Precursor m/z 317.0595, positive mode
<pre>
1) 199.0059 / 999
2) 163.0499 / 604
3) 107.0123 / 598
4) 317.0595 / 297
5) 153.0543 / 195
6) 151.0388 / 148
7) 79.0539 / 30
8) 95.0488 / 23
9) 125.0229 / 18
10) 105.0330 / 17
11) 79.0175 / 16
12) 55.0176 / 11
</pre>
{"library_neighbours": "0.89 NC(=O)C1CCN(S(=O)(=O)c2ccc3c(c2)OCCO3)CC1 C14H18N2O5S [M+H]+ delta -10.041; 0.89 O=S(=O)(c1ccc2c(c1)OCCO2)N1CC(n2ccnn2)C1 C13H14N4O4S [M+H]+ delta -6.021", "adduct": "[M+H]+", "candidate_formulas": "C15H12N2O4S (+1.4 ppm), C13H17O5PS (-3.8 ppm), C10H13ClN6O2S (+4.1 ppm), C16H5FN6O (+4.2 ppm), C9H13N6O3PS (+4.7 ppm); 43 CHNOPSFCl formulas within 5 ppm", "formula": "C15H12N2O4S", "fragments": "199.0059 C8H7O4S+; 107.0123 C6H3O2+", "smiles": "O=S(=O)(c1ccc2c(c1)OCCO2)n1cnc2ccccc21", "instrument": "Orbitrap ID-X", "collision_energy": "NCE 20/30/60 merged"}
